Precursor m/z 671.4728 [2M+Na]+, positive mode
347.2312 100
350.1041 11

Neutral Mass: 324.2413
Formula: C18H32N2O3
Instrument: Bruker timsTOF Pro 2
Collision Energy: 40 eV
Ccs: 268.7
